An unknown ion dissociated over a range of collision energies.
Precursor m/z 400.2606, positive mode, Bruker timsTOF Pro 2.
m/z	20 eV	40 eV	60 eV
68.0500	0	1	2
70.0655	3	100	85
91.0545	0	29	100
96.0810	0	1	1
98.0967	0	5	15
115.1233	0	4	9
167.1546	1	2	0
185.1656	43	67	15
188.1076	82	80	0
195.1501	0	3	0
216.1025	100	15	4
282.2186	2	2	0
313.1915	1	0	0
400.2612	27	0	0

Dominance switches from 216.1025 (C13H14NO2+) to 91.0545 (C7H7+) across the collision energy range.
ADDUCT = [M+H]+
FRAGMENTS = 216.1025 C13H14NO2+, 188.1076 C12H14NO+, 185.1656 C10H21N2O+, 98.0967 C6H12N+, 91.0545 C7H7+, 70.0655 C4H8N+
FORMULA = C23H33N3O3
SMILES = CCCC(=O)NCC1CCCN(C(=O)C2CCCN2C(=O)Cc2ccccc2)C1
